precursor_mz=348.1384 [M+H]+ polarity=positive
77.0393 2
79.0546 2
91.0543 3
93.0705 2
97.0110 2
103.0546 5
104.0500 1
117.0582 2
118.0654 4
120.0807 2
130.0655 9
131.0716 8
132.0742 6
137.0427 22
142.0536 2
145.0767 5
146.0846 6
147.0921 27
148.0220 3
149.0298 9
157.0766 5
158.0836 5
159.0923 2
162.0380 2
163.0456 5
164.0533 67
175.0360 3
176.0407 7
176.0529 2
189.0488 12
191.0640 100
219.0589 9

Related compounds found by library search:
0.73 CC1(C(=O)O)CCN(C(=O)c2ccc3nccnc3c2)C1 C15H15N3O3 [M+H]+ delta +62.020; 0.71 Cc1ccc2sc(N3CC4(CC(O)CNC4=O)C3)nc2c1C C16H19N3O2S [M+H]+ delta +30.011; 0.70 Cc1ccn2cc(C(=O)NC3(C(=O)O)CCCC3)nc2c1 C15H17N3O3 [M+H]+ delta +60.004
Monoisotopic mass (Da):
347.1304
Which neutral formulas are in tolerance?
C17H19ClFN5 (-0.5 ppm), C17H21N3O3S (+2.2 ppm), C14H25ClF3NOS (+4.0 ppm); 72 CHNOPSFCl formulas within 10 ppm
Top-ranked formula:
C17H21N3O3S
Main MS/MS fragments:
191.0640 C10H11N2S+, 189.0488 C10H9N2S+, 164.0533 C9H10NS+, 147.0921 C9H11N2+, 137.0427 C8H9S+
Which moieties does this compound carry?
carboxylic acid, amide, nitrile, thioether, pyridine, piperidine
SMILES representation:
Cc1nc(SCC(=O)N2CCC(C(=O)O)CC2)c(C#N)c(C)c1C
Instrument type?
Bruker timsTOF Pro 2
CE:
60 eV
CCS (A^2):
186.3
